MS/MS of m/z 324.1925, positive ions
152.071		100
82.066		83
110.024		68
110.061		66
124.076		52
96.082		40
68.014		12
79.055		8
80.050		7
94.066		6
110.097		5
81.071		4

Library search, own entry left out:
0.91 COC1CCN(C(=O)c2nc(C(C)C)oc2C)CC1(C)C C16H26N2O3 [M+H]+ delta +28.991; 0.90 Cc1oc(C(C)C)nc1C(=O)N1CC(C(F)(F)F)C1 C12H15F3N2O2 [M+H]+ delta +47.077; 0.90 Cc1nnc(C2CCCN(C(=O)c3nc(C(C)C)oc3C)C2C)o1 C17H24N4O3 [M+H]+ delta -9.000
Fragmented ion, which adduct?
[M+H]+
Formula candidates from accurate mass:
C16H25N3O4 (+2.2 ppm), C16H25F4NO (-6.2 ppm), C13H29N3O4S (-8.2 ppm); 23 CHNOPSFCl formulas within 10 ppm
Anyone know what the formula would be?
C16H25N3O4
MS2 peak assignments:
152.071 C8H10NO2+, 110.024 C5H4NO2+, 82.066 C5H8N+
Can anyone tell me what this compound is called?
2-{3-hydroxy-1-[5-methyl-2-(propan-2-yl)-1,3-oxazole-4-carbonyl]piperidin-3-yl}-N-methylacetamide
Identify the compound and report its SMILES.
CNC(=O)CC1(O)CCCN(C(=O)c2nc(C(C)C)oc2C)C1
MS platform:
Bruker timsTOF Pro 2
Which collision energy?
60 eV
Collision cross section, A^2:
177.0
